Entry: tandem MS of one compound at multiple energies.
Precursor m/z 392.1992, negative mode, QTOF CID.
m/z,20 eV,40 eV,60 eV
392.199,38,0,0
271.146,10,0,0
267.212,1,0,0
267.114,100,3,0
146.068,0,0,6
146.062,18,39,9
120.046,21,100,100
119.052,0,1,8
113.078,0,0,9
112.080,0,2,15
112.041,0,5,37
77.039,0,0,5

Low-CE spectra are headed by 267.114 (C16H15N2O2-); high-CE spectra are headed by 120.046 (C7H6NO-).
ADDUCT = [M-H]-
FRAGMENTS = 267.114 C16H15N2O2-; 146.062 C9H8NO-; 120.046 C7H6NO-; 112.080 C6H10NO-; 112.041 C5H6NO2-
FORMULA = C23H27N3O3
SMILES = O=C(CC(NC(=O)c1ccccc1)c1ccccc1)NCCC(=O)N1CCCC1
